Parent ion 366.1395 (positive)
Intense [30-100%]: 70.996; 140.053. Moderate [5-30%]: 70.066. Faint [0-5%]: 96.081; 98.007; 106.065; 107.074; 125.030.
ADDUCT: [M+H]+
NEUTRAL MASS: 365.1310
CANDIDATE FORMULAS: C12H25F2NO7S (+0.7 ppm), C19H19N5OS (+3.3 ppm), C21H17F2N3O (-4.8 ppm), C9H20F4N7O2P (-8.2 ppm), C11H17F6N5O2 (+9.8 ppm); 88 CHNOPSFCl formulas within 10 ppm
FORMULA: C19H19N5OS
FRAGMENTS: 140.053 C7H10NS+; 98.007 C4H4NS+
SMILES: Cc1ccccc1-n1ncc2c(=O)n(Cc3csc(C(C)C)n3)cnc21
INSTRUMENT: Bruker timsTOF Pro 2
COLLISION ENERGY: 60 eV
CCS: 191.5
